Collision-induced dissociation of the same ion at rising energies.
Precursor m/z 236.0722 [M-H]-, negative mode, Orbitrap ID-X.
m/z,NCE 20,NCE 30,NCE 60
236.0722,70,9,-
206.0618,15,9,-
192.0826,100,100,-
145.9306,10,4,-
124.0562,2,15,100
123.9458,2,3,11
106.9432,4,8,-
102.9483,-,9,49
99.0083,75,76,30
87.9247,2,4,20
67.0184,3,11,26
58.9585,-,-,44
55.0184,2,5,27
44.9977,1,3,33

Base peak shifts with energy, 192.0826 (C11H11FNO-) first, then 124.0562 (C7H7FN-) at the top of the ramp.
Formula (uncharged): C12H12FNO3. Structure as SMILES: Cc1cc(N2CC(C(=O)O)CC2=O)ccc1F.
